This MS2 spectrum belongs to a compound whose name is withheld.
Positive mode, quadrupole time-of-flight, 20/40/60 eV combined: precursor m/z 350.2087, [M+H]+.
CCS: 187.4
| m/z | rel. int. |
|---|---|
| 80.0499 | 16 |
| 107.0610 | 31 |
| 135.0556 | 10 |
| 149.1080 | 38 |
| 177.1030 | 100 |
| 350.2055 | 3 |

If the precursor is [M+H]+, then M = 350.2087 - 1.0073 = 349.2014 Da.
Formula: C18H27N3O4, +3.6 ppm, RDBE 7 (one of 29 candidates at 10 ppm).
Can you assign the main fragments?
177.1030 C10H13N2O+, loss of C8H15NO3
149.1080 C9H13N2+, loss of C9H15NO4
135.0556 C7H7N2O+, loss of C11H21NO3
107.0610 C6H7N2+, loss of C12H21NO4
80.0499 C5H6N+, loss of C13H22N2O4
Substructure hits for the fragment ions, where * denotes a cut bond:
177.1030 *C(=O)c1cnn(CCC)c1C1CC1
149.1080 *c1cnn(CCC)c1C1CC1
Formula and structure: C18H27N3O4; CCCn1ncc(C(=O)NCC(C(=O)O)C2CCOCC2)c1C1CC1
